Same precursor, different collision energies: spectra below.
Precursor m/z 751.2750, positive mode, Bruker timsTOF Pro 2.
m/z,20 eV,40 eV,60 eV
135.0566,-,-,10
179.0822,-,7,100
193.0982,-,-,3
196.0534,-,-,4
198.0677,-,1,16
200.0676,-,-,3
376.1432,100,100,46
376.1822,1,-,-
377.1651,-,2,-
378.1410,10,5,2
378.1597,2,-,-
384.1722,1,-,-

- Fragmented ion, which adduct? [2M+H]+
- Molecular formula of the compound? C19H22ClN3O3
- Molecular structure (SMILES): COc1cc2c(cc1Cl)CN(C(=O)c1n[nH]c3c1CC(C)OC3C)CC2
